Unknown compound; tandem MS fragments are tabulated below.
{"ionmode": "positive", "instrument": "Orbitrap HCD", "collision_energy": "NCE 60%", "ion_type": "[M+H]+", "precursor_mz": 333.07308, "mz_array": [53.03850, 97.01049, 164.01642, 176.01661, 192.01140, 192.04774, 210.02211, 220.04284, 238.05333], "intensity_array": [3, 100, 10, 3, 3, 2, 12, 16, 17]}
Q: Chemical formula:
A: C16H16N2O2S2
Q: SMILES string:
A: c1ccsc1CNC(=O)c1c(C)sc2ccn(CC)c(=O)c12
Q: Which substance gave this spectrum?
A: 5-ETHYL-2-METHYL-4-OXO-N-[(THIOPHEN-2-YL)METHYL]-4H,5H-THIENO[3,2-C]PYRIDINE-3-CARBOXAMIDE
